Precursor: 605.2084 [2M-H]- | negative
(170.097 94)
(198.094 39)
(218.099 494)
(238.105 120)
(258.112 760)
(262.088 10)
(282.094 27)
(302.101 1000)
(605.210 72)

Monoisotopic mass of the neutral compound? 303.1082. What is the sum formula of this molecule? C14H16F3NO3. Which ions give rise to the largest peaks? 302.101 C14H15F3NO3-; 258.112 C13H15F3NO-; 238.105 C13H14F2NO-; 218.099 C13H13FNO-; 170.097 C12H12N-. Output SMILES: CC(C)(CC(F)(F)F)C(=O)Nc1cccc(CC(=O)O)c1. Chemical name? 2-[3-(4,4,4-trifluoro-2,2-dimethylbutanamido)phenyl]acetic acid. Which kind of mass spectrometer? Bruker timsTOF Pro 2. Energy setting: stepped 20/40/60 eV. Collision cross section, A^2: 225.5.
